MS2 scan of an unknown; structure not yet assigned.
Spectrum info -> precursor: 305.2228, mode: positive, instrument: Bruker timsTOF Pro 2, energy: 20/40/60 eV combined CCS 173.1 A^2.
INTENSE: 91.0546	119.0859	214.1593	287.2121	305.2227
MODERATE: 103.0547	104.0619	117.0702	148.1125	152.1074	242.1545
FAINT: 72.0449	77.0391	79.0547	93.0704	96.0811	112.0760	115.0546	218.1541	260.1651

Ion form [M+H]+; neutral M computed as 305.2228 - 1.0073 = 304.2155.
Candidate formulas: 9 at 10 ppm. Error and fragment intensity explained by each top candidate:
C18H28N2O2 +1.5 ppm, 96%
C13H29ClN6 +4.3 ppm, 7%
C11H25FN8O +6.5 ppm, 50%
Fragment-based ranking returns C18H28N2O2; error = +1.5 ppm, RDBE = 6.
Breaking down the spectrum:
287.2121 C18H27N2O+, loss of water (H2O)
214.1593 C15H20N+, loss of C3H9NO2
119.0859 C9H11+, loss of C9H18N2O2
117.0702 C9H9+, loss of C9H20N2O2
91.0546 C7H7+, loss of C11H22N2O2; benzyl/tropylium
Give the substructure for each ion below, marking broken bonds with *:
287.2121 *C1(CC(=O)N(C)C)CCCN(CCc2cccc(C)c2)C1
214.1593 *CC1(*)CCCN(CCc2cccc(C)c2)C1
119.0859 *CCc1cccc(C)c1
117.0702 *CCc1cccc(C)c1
Our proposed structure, Cc1cccc(CCN2CCCC(O)(CC(=O)N(C)C)C2)c1, matches the formula C18H28N2O2.
